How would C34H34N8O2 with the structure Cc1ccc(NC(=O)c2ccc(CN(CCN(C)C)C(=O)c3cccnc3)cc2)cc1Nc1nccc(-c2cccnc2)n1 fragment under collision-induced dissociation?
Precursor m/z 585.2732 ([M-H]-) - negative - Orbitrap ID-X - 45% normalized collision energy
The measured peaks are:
192.1141:100 302.1038:76 392.1503:6 393.1579:16 394.1664:7 478.2345:6 513.1899:8 585.2709:33
